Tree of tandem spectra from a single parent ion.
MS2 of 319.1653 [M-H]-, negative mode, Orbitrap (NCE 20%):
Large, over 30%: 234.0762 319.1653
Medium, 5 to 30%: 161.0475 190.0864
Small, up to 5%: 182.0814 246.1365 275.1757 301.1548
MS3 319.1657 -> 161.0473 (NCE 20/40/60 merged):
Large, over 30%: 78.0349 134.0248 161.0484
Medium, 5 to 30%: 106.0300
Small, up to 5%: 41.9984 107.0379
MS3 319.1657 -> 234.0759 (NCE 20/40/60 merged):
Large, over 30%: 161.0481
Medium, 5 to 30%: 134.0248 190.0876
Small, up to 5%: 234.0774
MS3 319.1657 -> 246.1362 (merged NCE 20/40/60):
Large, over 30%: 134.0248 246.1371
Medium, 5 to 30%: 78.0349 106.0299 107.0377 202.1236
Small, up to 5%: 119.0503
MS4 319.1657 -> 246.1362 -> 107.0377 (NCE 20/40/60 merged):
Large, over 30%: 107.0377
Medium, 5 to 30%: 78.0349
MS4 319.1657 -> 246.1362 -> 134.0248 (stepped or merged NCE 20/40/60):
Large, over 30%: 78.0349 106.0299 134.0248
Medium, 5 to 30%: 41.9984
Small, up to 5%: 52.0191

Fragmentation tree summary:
C17H23N2O4- -(C8H16NO2)-> C9H7NO2-
C17H23N2O4- -(C5H11N)-> C12H12NO4-
C17H23N2O4- -(C3H5O2)-> C14H18N2O2- -(C8H13NO)-> C6H5NO-
C17H23N2O4- -(C3H5O2)-> C14H18N2O2- -(C7H14N)-> C7H4NO2-
What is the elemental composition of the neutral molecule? C17H24N2O4. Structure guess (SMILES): c1cc(OCC)ccc1NC(=O)CC(C(=O)O)N1CCCCC1.
